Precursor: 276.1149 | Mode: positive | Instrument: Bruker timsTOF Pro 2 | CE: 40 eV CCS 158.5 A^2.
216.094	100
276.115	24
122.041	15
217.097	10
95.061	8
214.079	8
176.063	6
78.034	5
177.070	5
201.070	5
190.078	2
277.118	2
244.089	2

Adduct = [M+H]+
Formula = C14H14FN3O2
Fragments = 216.094 C12H11FN3+, 214.079 C12H9FN3+, 176.063 C9H7FN3+
Smiles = c1ccc(-c2nnc3n2CCC(C(=O)OC)C3)c(F)c1
